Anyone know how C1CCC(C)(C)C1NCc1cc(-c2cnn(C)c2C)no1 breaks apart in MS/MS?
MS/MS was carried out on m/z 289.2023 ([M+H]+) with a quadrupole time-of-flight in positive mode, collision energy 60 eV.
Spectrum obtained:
> 122.0718=1000 = C6H8N3+
> 95.0611=649 = C5H7N2+
> 136.0874=559 = C7H10N3+
> 109.0767=417 = C6H9N2+
> 96.0685=364 = C5H8N2+
> 148.0881=302 = C8H10N3+
> 120.0562=270 = C6H6N3+
> 80.0500=247 = C5H6N+
> 92.0507=243
> 97.1021=225 = C7H13+
> 121.0762=216 = C7H9N2+
> 123.0557=208 = C6H7N2O+
> 119.0609=201 = C7H7N2+
> 133.0637=178
> 105.0449=175 = C6H5N2+
> 93.0582=158
Ion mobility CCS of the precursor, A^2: 181.4
